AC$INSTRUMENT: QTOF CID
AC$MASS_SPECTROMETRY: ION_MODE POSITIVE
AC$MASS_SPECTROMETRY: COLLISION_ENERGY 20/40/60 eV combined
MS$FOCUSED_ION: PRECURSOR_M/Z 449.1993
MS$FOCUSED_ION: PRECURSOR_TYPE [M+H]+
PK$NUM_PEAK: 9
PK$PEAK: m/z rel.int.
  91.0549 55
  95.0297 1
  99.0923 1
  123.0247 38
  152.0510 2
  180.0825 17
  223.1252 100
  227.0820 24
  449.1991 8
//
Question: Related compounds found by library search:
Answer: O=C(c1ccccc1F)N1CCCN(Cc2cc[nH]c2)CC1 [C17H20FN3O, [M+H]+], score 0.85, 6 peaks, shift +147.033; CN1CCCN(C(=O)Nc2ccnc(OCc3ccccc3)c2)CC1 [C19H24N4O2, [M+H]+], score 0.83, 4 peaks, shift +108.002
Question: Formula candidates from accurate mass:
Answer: C26H29N2O3P (+1.0 ppm), C25H25FN4O3 (+2.1 ppm), C25H33FO2S2 (+3.2 ppm), C23H35Cl2FO3 (-6.0 ppm), C12H30FN8O7P (-8.7 ppm); 191 CHNOPSFCl formulas within 10 ppm
Question: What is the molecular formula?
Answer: C25H25FN4O3
Question: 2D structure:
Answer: O=C(Nc1cccn(Cc2ccccc2)c1=O)N1CCCN(C(=O)c2ccccc2F)CC1
